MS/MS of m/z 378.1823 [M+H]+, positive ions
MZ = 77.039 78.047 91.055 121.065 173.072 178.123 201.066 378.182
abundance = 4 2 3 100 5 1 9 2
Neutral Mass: 377.1739
Formula: C22H23N3O3
Diagnostic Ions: 121.065 = methoxybenzyl, 91.055 = benzyl/tropylium, 77.039 = phenyl
Rdbe: 13
Groups: amide, methoxy, benzene ring, pyrimidine
Name: N-[(4-methoxyphenyl)methyl]-3-(4-oxo-3,4-dihydroquinazolin-2-yl)-N-(prop-2-en-1-yl)propanamide
Smiles: C=CCN(Cc1ccc(OC)cc1)C(=O)CCc1nc2ccccc2c(=O)[nH]1
Instrument: Bruker timsTOF Pro 2
Collision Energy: 20/40/60 eV combined
Ccs: 196.3
